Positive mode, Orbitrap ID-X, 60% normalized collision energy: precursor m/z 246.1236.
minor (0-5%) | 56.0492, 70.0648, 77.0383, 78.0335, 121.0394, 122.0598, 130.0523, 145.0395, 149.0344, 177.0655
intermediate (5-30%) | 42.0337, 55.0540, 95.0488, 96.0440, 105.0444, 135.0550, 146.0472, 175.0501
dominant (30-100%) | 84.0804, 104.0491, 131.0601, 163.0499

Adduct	[M+H]+
Formula	C13H15N3O2
Groups	carboxylic acid; tertiary amine; pyridine; pyrrolidine; imidazole
Smiles	c1ccc(C(=O)O)c2nc(CN3CCCC3)cn12
